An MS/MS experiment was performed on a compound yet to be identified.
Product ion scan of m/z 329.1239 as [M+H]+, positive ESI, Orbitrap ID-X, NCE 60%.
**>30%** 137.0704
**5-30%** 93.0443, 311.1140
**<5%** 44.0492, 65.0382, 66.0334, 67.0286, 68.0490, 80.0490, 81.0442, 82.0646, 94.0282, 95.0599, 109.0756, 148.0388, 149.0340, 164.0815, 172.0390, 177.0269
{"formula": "C16H16N4O4", "smiles": "O=C(Nc1ccc2c(c1)OCO2)c1cc(N2CCOCC2)ncn1"}
